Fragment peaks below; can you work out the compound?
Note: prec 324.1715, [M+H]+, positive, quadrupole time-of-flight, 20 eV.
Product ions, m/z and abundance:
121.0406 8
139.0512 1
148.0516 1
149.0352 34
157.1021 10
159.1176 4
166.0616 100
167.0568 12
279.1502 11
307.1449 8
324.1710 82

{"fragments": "279.1502 C18H19N2O+, 166.0616 C7H8N3O2+, 149.0352 C7H5N2O2+", "neutral_losses": "CH3NO (formamide (or NH3 + CO)) to 279.1502", "formula": "C19H21N3O2", "rdbe": "11", "smiles": "Cc1cccc(C2(NC(=O)c3ccc(C(N)=O)nc3)CCCC2)c1"}
